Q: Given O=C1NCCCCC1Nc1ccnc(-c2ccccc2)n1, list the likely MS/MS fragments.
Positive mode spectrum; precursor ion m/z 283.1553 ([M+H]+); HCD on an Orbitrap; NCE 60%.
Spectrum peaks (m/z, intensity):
tall, > 30 %: 84.0808 [C5H10N+],172.0871 [C10H10N3+]. medium, 5–30 %: 56.0495 [C3H6N+],69.0447 [C3H5N2+],104.0495,155.0605 [C10H7N2+]. short, ≤ 5 %: 42.0339 [C2H4N+],210.1030 [C13H12N3+].
